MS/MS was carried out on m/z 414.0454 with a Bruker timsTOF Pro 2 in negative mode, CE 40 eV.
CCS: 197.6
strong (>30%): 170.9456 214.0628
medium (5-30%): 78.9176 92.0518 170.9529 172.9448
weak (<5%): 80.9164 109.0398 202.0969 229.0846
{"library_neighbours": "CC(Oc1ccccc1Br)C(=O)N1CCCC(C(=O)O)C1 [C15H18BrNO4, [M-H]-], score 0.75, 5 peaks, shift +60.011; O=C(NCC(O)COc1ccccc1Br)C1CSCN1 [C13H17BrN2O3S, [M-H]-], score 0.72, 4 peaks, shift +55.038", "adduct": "[M-H]-", "formula": "C19H18BrN3O3", "fragments": "214.0628 C11H8N3O2-, 202.0969 C11H12N3O-, 170.9456 C6H4BrO-, 109.0398 C5H5N2O-, 78.9176 Br-", "diagnostic_ions": "78.9176 = bromide", "smiles": "c1(-n2c(=O)c(NC(=O)COc3ccc(Br)cc3)c(C)n2C)ccccc1"}
